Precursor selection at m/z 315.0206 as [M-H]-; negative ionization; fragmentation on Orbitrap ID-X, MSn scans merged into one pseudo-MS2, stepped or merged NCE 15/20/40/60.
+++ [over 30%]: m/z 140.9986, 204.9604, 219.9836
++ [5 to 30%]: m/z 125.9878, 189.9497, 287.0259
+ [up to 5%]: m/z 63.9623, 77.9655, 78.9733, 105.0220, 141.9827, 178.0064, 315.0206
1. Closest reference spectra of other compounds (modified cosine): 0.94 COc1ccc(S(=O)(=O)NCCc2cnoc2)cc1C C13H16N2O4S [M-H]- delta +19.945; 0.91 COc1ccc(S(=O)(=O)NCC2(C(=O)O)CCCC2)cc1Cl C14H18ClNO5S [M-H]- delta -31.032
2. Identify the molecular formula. C12H13ClN2O4S
3. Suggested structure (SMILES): COc1ccc(S(=O)(=O)NCCc2cnoc2)cc1Cl
